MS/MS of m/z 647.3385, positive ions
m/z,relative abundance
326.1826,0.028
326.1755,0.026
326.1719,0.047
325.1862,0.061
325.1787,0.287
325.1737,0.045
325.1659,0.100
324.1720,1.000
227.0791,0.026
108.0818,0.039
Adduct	[2M+H]+
Neutral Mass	323.1667
Formula	C16H25N3O2S
Fragments	108.0818 C7H10N+
Smiles	c1(C)ccc(S(=O)(=O)N2CCCC3CNCC32)cc1N(C)C
Instrument	Bruker timsTOF Pro 2
Collision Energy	40 eV
Ccs	262.1
